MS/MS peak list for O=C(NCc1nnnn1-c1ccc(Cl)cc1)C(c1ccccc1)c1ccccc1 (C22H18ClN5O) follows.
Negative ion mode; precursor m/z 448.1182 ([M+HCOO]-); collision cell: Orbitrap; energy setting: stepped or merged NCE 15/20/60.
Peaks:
[42.009,0.087];[115.030,0.025];[126.011,0.028];[151.006,0.340];[165.070,0.024];[167.086,1.000];[192.081,0.030];[208.039,0.027];[359.095,0.364];[402.112,0.885]
